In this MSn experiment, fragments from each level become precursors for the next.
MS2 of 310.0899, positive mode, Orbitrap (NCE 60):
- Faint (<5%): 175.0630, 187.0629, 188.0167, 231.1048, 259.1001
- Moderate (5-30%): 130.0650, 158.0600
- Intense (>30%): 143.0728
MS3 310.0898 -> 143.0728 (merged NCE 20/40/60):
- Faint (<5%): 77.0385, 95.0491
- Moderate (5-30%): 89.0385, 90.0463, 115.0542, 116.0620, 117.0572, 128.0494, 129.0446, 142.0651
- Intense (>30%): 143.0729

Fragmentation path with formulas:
C18H16NO2S+ -(C8H7O2S)-> C10H9N+
adduct	[M+H]+
formula	C18H15NO2S
smiles	Cc1ccc(SCc2nc3ccccc3cc2C(=O)O)cc1
